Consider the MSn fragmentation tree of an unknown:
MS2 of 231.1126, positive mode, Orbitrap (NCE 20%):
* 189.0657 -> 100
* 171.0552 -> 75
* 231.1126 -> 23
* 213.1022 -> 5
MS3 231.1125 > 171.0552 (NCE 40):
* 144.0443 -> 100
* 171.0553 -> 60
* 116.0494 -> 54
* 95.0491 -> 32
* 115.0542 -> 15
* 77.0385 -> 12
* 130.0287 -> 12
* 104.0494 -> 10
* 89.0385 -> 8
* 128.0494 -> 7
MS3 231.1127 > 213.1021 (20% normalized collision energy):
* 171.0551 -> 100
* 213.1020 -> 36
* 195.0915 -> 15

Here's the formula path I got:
C13H15N2O2+ -(C3H8O)-> C10H7N2O+
C13H15N2O2+ -(H2O)-> C13H13N2O+
Question: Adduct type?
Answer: [M+H]+
Question: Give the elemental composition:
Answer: C13H14N2O2
Question: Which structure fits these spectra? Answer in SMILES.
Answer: c1cccc(-c2c(C(=O)O)cnn2C(C)C)c1
Question: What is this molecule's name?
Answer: 5-phenyl-1-(propan-2-yl)-1H-pyrazole-4-carboxylic acid
